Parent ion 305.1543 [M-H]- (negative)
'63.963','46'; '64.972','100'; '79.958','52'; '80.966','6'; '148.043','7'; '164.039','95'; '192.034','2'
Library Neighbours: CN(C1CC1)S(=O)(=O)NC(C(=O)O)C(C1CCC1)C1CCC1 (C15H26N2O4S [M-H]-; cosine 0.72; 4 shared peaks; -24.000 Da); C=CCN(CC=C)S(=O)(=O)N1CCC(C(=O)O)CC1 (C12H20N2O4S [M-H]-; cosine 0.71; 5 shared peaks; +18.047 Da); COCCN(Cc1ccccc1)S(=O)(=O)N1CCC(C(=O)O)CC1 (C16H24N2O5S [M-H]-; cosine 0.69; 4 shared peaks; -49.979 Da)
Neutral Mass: 306.1613
Formula: C13H26N2O4S
Smiles: N(C)(C1CCCCC1)S(=O)(=O)NC(C(=O)O)C(C)CC
Instrument: Bruker timsTOF Pro 2
Collision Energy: 40 eV
Ccs: 170.5
